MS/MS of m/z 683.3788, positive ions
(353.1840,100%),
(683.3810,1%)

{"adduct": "[2M+Na]+", "formula": "C19H26N2O3", "instrument": "Bruker timsTOF Pro 2", "collision_energy": "stepped 20/40/60 eV", "ccs": "262.4"}
